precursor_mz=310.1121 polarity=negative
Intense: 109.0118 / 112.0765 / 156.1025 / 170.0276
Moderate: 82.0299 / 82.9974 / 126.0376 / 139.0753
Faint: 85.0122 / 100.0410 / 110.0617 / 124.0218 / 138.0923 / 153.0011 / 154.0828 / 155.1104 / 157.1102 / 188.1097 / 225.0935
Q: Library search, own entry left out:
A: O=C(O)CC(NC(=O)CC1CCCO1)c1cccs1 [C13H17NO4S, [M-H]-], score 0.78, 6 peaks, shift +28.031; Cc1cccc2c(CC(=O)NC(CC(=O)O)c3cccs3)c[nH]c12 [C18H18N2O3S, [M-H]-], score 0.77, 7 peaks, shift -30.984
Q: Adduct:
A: [M-H]-
Q: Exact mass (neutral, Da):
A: 311.1191
Q: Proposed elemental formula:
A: C15H21NO4S
Q: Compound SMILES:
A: CC1CCC(CCC(=O)NC(CC(=O)O)c2cccs2)O1
Q: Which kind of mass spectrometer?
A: Bruker timsTOF Pro 2
Q: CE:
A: 40 eV
Q: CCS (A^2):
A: 176.5
